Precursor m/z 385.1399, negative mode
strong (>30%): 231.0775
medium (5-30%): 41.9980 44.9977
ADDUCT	[M+HCOO]-
CANDIDATE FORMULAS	C16H24ClF3O2 (0.0 ppm), C19H20N2O4 (-1.8 ppm), C10H22FN6O4P (-2.1 ppm), C20H21FN2S (+2.2 ppm), C10H19F3N8S (+3.4 ppm); 30 CHNOPSFCl formulas within 5 ppm
FORMULA	C19H20N2O4
FRAGMENTS	231.0775 C12H11N2O3-; 44.9977 CHO2-; 41.9980 CNO-
DIAGNOSTIC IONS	41.9980 = cyanate
SMILES	CC(NC(=O)OCc1ccccc1)C(=O)NCC(=O)c1ccccc1
INSTRUMENT	Orbitrap ID-X
COLLISION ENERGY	NCE 15/20/60 merged
